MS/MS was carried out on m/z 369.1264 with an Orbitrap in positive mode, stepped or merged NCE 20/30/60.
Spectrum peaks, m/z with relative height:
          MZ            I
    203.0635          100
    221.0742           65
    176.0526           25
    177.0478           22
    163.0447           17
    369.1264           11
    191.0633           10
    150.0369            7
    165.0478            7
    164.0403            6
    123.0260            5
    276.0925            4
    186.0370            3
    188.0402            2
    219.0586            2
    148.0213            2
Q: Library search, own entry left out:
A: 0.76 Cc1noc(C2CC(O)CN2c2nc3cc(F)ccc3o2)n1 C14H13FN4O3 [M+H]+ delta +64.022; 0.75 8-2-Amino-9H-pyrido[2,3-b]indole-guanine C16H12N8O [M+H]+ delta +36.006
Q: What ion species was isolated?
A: [M+H]+
Q: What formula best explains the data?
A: C20H20N2O3S
Q: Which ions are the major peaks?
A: 221.0742 C11H13N2OS+, 203.0635 C11H11N2S+, 191.0633 C10H11N2S+, 177.0478 C9H9N2S+, 176.0526 C10H10NS+
Q: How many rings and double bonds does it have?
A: 12
Q: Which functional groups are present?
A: ester; benzene ring; thiazole
Q: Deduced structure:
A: Cc1cccc2sc(N3CC(OC(=O)C(C)Oc4ccccc4)C3)nc12
